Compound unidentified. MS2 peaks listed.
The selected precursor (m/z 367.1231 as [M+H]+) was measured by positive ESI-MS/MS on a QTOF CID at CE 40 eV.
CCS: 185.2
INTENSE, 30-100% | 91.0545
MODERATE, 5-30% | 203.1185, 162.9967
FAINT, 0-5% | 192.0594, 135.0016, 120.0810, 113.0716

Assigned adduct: [M+H]+. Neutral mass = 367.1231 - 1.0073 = 366.1158 Da.
Mass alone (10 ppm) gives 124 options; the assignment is C19H18N4O2S, error +2.1 ppm, RDBE 13.
Assigned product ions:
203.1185 C12H15N2O+, loss of C7H4N2OS
162.9967 C7H3N2OS+, loss of C12H16N2O
135.0016 C6H3N2S+, loss of C13H16N2O2
120.0810 C8H10N+, loss of C11H9N3O2S
91.0545 C7H7+, loss of C12H12N4O2S; benzyl/tropylium
Substructures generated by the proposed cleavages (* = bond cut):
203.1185 *N(C)C1CCN(Cc2ccccc2)C1=O
162.9967 *C(=O)c1nc2cccnc2s1
135.0016 *c1nc2cccnc2s1
120.0810 *CN(*)Cc1ccccc1
The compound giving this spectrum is N-(1-benzyl-2-oxopyrrolidin-3-yl)-N-methyl-[1,3]thiazolo[5,4-b]pyridine-2-carboxamide, C19H18N4O2S, SMILES C(c1ccccc1)N1CCC(N(C)C(=O)c2nc3cccnc3s2)C1=O.
